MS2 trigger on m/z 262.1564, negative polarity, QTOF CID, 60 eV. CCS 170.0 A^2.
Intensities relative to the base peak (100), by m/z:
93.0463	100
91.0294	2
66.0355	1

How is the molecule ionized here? [M-H]-. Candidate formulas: C14H21N3O2 (+1.1 ppm), C7H21N9S (-1.5 ppm), C11H22FN3O3 (-3.2 ppm), C7H18FN9O (+7.0 ppm); 7 CHNOPSFCl formulas within 10 ppm. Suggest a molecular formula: C14H21N3O2. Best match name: 3-(3-ethoxy-2,2-dimethylcyclobutyl)-1-(pyridin-3-yl)urea. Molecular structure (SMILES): O=C(Nc1cccnc1)NC1CC(OCC)C1(C)C.
